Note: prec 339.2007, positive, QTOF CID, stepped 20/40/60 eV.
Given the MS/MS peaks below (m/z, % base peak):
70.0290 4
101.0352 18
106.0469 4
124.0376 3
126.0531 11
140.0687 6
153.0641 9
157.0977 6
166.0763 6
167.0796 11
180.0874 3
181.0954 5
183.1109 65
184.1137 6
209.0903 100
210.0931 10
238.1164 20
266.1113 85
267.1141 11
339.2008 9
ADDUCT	[M+H]+
NEUTRAL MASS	338.1930
FRAGMENTS	266.1113 C10H15F3N3O2+; 238.1164 C9H15F3N3O+; 209.0903 C8H12F3N2O+; 183.1109 C7H14F3N2+; 101.0352 C3H5N2O2+
FORMULA	C14H25F3N4O2
GROUPS	amide, tertiary amine, urea, piperazine, trifluoromethyl
SMILES	CC1CN(C(=O)NCC(=O)NC(C)(C)C)CCN1CC(F)(F)F
